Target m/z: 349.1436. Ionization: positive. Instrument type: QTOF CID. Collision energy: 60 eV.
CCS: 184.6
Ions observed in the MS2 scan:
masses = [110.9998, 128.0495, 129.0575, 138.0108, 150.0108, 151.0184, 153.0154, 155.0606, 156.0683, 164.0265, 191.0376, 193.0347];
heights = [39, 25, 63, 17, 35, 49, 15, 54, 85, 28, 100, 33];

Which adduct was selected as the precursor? [M+H]+. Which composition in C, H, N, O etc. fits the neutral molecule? C17H21ClN4O2. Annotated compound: 2-(1-{[1-(4-chlorophenyl)-1H-pyrazol-3-yl]methyl}-3-hydroxypiperidin-3-yl)acetamide. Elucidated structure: OC1(CC(N)=O)CCCN(Cc2ccn(-c3ccc(Cl)cc3)n2)C1.
